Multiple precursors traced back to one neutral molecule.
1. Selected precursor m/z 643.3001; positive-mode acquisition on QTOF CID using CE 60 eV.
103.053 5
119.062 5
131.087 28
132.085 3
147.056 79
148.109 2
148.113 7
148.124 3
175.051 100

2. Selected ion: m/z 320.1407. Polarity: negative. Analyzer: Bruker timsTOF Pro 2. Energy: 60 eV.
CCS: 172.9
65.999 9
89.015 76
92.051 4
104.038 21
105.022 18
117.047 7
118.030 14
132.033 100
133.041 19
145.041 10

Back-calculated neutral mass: 321.1464 from 643.3001 as [2M+H]+, 321.1480 from 320.1407 as [M-H]-.
Which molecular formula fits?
C19H19N3O2
Main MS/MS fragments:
from the [2M+H]+ precursor, 175.051 C9H7N2O2+; 148.113 C10H14N+; 147.056 C8H7N2O+; 131.087 C10H11+; 119.062 C7H7N2+
Connectivity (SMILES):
c1(=O)c(C#N)c(C)ccn1CC(=O)NCC1(c2ccccc2)CC1
